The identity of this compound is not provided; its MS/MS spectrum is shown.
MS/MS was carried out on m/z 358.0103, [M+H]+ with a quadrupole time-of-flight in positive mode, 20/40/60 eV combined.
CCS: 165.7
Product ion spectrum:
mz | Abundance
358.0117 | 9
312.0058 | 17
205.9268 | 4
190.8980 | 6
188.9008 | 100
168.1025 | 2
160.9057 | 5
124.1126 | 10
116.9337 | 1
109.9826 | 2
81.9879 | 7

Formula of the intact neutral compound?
C14H16BrNO3S
Which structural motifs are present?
carboxylic acid; amide; pyrrolidine; thiophene; aryl bromide
What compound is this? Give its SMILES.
O=C(O)C1CC2CCCCC2N1C(=O)c1sccc1Br
